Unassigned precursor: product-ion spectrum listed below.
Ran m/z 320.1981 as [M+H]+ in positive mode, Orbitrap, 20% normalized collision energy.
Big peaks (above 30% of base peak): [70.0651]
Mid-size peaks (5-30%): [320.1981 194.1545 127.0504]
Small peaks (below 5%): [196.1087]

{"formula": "C17H25N3O3", "smiles": "COc1nccnc1OC1CCN(C(=O)CCC2CCCC2)C1"}
